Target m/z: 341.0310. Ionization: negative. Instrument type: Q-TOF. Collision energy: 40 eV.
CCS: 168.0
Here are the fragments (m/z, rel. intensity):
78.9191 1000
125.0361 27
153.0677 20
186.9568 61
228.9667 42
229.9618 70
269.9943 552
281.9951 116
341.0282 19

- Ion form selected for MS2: [M-H]-
- What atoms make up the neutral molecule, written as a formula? C14H16BrFN2O2
- Which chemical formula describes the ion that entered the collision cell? C14H15BrFN2O2-
- Compound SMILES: Cc1c(Br)cc(F)cc1C(=O)NC1(CC(N)=O)CCC1
- Compound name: 3-bromo-N-[1-(carbamoylmethyl)cyclobutyl]-5-fluoro-2-methylbenzamide
